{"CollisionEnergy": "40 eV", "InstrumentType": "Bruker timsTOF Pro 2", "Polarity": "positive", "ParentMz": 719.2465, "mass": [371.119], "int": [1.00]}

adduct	[2M+Na]+
formula	C13H24N4O3S2
precursor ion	C26H48N8NaO6S4+
